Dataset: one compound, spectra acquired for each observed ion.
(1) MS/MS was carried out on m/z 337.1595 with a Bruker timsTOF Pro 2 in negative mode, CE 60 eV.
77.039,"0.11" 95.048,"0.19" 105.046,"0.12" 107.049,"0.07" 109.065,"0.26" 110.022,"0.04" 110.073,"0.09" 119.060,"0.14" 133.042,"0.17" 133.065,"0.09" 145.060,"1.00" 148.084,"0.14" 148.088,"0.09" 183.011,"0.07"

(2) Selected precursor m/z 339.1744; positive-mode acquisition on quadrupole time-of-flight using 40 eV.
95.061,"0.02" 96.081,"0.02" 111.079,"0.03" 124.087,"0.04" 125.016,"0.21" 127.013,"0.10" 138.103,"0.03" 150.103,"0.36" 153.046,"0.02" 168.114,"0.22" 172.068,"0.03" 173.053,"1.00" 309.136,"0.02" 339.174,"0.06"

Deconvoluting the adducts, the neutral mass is 338.1668 from 337.1595 as [M-H]-; 338.1671 from 339.1744 as [M+H]+.
Question: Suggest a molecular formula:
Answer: C15H20F2N6O
Question: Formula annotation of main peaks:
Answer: from the [M+H]+ precursor, 173.053 C7H7F2N2O+; 172.068 C7H8F2N3+; 124.087 C6H10N3+
Question: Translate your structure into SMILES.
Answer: CCc1nc2n(n1)CC(NC(=O)c1cn(CC(F)F)nc1C)CC2
